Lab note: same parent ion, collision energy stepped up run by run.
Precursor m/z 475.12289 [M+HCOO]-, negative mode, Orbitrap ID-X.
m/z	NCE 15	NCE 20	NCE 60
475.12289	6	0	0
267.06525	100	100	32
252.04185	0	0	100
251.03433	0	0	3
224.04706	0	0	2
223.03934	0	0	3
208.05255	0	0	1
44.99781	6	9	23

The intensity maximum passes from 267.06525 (C16H11O4-) at low energy to 252.04185 (C15H8O4-) at high energy.
{"formula": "C22H22O9", "np_class": "Shikimates and Phenylpropanoids > Isoflavonoids", "smiles": "COc1ccc(-c2coc3cc(OC4OC(CO)C(O)C(O)C4O)ccc3c2=O)cc1", "name": "Ononin"}
